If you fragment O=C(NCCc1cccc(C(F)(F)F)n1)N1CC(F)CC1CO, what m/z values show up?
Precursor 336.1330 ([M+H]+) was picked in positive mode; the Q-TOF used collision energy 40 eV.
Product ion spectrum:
MAJOR [above 30% of base peak]: 154.0467 [C8H6F2N+] 174.0529 [C8H7F3N+] 217.0588 [C9H8F3N2O+] | MODERATE [5-30%]: 82.0657 [C5H8N+] 102.0719 [C5H9FN+] 120.0823 [C5H11FNO+] 162.0530 [C7H7F3N+] | MINOR [below 5%]: 82.0294 98.0605 [C5H8NO+] 118.0665 [C5H9FNO+] 146.0617 [C6H9FNO2+] 191.0799 197.0525 [C9H7F2N2O+]
